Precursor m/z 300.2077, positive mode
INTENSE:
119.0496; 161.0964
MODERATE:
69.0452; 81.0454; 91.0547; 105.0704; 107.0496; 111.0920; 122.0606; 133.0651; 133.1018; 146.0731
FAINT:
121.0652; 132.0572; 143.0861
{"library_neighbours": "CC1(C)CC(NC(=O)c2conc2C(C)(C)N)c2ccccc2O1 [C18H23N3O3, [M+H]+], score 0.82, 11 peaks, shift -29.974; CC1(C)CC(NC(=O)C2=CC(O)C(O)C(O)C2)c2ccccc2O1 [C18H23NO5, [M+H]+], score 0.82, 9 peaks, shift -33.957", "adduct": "[M+H]+", "candidate_formulas": "C10H27ClFN7 (+1.2 ppm), C18H25N3O (+2.2 ppm), C12H27F2N3O3 (-5.4 ppm), C11H22FN9 (+7.4 ppm); 11 CHNOPSFCl formulas within 10 ppm", "formula": "C18H25N3O", "fragments": "161.0964 C11H13O+, 133.0651 C9H9O+, 119.0496 C8H7O+, 111.0920 C6H11N2+, 107.0496 C7H7O+, 91.0547 C7H7+, 81.0454 C4H5N2+, 69.0452 C3H5N2+", "groups": "secondary amine; benzene ring; imidazole", "smiles": "CC(C)n1cncc1CNC1CC(C)(C)Oc2ccccc21", "name": "2,2-dimethyl-N-{[1-(propan-2-yl)-1H-imidazol-5-yl]methyl}-3,4-dihydro-2H-1-benzopyran-4-amine", "instrument": "Bruker timsTOF Pro 2", "collision_energy": "40 eV", "ccs": "171.2"}
